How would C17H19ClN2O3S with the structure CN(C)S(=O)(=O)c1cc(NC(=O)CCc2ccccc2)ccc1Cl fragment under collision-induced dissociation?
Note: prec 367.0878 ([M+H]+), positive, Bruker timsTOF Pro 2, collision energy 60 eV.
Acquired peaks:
strong (>30%): 91.0542 [C7H7+] 105.0700 [C8H9+] 152.0626 167.0768 180.0815 194.0970 [C14H12N+] 195.1043
CCS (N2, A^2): 182.8
